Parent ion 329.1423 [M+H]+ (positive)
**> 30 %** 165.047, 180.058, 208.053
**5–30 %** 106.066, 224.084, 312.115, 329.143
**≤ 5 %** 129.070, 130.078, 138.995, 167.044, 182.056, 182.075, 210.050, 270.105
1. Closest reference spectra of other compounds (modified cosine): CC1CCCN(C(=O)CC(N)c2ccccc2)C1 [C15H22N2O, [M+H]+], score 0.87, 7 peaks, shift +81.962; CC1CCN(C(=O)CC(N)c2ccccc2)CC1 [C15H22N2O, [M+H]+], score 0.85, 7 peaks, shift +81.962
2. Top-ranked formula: C19H21ClN2O
3. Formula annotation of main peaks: 224.084 C12H15ClNO+, 208.053 C11H11ClNO+, 180.058 C10H11ClN+, 165.047 C10H10Cl+, 106.066 C7H8N+
4. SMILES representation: NC(CC(=O)N1CCCC1c1ccc(Cl)cc1)c1ccccc1
5. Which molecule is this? 3-amino-1-[2-(4-chlorophenyl)pyrrolidin-1-yl]-3-phenylpropan-1-one
6. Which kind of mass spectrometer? Bruker timsTOF Pro 2
7. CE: 20 eV
8. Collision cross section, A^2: 176.4
